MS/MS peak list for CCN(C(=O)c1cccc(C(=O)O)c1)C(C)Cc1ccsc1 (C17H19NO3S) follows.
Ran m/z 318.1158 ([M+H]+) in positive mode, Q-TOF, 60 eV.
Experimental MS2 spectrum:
65.0389 (29), 81.0705 (32), 91.0550 (60), 93.0339 (32), 97.0110 (999), 121.0289 (245), 125.0424 (44), 149.0237 (139)
